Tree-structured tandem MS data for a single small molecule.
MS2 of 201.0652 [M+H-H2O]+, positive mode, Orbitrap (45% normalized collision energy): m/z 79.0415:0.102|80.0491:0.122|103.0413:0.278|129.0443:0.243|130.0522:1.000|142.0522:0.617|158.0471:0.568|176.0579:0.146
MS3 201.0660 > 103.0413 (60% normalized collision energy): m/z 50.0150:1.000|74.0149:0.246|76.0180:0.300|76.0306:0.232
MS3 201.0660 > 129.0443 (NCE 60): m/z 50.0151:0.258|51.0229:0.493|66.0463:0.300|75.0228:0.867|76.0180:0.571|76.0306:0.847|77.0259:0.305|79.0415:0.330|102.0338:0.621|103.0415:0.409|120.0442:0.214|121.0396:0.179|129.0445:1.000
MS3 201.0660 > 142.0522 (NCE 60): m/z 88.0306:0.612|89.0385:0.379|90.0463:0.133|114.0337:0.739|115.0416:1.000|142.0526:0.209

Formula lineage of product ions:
C11H9N2O2+ -(C3H4O2)-> C8H5N2+
C11H9N2O2+ -(C2H3O2)-> C9H6N2+
Elemental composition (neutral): C11H10N2O3
Name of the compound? 1-(3-methoxyphenyl)-1H-pyrazole-3-carboxylic acid
Compound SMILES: COc1cccc(-n2ccc(C(=O)O)n2)c1
